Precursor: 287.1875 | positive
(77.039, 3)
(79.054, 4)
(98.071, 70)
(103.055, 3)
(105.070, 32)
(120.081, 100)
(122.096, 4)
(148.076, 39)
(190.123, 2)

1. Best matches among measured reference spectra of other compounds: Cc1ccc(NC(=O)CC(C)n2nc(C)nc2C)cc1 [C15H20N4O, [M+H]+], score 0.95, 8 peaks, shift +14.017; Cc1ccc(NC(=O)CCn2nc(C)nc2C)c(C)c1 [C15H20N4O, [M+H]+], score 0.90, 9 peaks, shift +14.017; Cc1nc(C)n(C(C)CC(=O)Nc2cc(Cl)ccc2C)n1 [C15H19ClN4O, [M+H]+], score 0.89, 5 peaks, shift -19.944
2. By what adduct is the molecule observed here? [M+H]+
3. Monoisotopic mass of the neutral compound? 286.1794
4. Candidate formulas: C13H23FN4O2 (-1.0 ppm), C16H22N4O (+3.0 ppm), C16H30S2 (+4.6 ppm), C11H22F4N4 (+7.6 ppm), C9H19FN10 (+8.4 ppm); 11 CHNOPSFCl formulas within 10 ppm
5. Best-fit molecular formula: C16H22N4O
6. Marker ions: 77.039 = phenyl
7. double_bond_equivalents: 8
8. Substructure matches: amide, benzene ring
9. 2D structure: Cc1ccc(NC(=O)CC(C)n2nc(C)nc2C)c(C)c1
10. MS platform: Bruker timsTOF Pro 2
11. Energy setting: 40 eV
12. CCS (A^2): 174.0
